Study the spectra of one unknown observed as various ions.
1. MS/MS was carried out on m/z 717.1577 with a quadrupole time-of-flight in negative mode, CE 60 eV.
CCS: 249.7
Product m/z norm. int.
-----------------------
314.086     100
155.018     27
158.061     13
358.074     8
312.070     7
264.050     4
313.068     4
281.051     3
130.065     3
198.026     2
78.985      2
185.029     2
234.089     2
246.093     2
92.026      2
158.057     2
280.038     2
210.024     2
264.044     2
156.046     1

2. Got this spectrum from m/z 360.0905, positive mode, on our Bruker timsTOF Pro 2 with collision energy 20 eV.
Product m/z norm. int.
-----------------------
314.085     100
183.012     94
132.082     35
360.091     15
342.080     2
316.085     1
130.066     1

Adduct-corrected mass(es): 359.0825 from 717.1577 as [2M-H]-; 359.0832 from 360.0905 as [M+H]+.
Q: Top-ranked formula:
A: C18H17NO5S
Q: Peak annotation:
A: from the [M+H]+ precursor, 314.085 C17H16NO3S+; 183.012 C8H7O3S+; 132.082 C9H10N+
Q: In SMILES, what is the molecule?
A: CS(=O)(=O)c1cccc(C(=O)N2Cc3ccccc3CC2C(=O)O)c1
